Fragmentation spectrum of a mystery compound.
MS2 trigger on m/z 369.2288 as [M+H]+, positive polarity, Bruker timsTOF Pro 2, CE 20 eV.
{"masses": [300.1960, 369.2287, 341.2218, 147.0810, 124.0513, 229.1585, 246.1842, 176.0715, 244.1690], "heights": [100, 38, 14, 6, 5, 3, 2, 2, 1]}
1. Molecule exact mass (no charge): 368.2212
2. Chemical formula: C21H28N4O2
3. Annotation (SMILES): C1c2cc(OC)ccc2CC(C2CCCCC2)N1C(=O)CCn1ccnn1
4. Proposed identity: 1-(3-cyclohexyl-7-methoxy-1,2,3,4-tetrahydroisoquinolin-2-yl)-3-(1H-1,2,3-triazol-1-yl)propan-1-one
